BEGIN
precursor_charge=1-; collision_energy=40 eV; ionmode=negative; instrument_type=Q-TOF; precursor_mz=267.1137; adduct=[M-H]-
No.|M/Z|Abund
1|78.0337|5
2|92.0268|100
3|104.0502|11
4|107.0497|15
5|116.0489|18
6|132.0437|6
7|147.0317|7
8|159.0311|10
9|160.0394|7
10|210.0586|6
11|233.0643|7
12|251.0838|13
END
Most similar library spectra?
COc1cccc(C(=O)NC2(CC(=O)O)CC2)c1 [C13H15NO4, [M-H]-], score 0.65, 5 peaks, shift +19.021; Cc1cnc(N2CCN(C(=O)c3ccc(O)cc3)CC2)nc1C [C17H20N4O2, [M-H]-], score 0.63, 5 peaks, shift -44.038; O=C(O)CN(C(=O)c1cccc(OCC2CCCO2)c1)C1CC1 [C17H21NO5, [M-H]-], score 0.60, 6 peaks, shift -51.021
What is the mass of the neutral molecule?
268.1212
Best-fit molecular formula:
C16H16N2O2
Precursor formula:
C16H15N2O2-
In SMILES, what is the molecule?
C(=O)(NC1CC1c1cccnc1)c1cccc(OC)c1
